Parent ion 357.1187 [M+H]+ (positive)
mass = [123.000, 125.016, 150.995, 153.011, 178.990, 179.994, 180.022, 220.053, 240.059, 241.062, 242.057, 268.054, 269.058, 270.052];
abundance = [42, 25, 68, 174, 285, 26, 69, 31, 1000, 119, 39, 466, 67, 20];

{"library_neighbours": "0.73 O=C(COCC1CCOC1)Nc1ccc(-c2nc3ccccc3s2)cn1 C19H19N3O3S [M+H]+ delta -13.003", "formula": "C17H19ClF2N2O2", "precursor_ion": "C17H20ClF2N2O2+", "fragments": "268.054 C13H12ClFNO2+, 180.022 C9H7ClNO+, 178.990 C9H4ClO2+", "smiles": "O=C(Cc1c(Cl)cccc1C(=O)N1CCC(F)C1)N1CCC(F)C1", "name": "2-{2-chloro-6-[(3R)-3-fluoropyrrolidine-1-carbonyl]phenyl}-1-[(3R)-3-fluoropyrrolidin-1-yl]ethan-1-one", "instrument": "Bruker timsTOF Pro 2", "collision_energy": "40 eV"}
